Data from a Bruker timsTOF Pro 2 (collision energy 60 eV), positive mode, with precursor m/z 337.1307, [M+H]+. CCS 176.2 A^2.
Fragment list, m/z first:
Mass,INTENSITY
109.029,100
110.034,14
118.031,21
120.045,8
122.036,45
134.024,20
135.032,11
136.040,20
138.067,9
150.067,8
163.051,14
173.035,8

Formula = C18H16N4O3
Smiles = CCn1cc(NC(=O)c2occc2COc2cccc(C#N)c2)cn1
